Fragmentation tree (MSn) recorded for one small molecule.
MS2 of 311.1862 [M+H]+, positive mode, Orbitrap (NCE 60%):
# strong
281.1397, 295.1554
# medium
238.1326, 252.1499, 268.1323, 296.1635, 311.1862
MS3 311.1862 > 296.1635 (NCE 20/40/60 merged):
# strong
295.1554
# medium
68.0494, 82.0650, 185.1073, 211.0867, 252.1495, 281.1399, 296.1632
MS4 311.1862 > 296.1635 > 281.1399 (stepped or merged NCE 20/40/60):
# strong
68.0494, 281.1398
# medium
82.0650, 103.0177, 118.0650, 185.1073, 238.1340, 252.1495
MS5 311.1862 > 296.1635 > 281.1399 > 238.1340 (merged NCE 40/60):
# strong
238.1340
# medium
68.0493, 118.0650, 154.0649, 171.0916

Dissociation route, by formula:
C18H23N4O+ -(CH3)-> C17H20N4O+ -(CH3)-> C16H17N4O+ -(CHNO)-> C15H16N3+
Formula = C18H22N4O
Name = 4-[(6-tert-butyl-2-cyclopropylpyrimidin-4-yl)amino]benzamide
Smiles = CC(C)(C)c1cc(Nc2ccc(C(N)=O)cc2)nc(C2CC2)n1
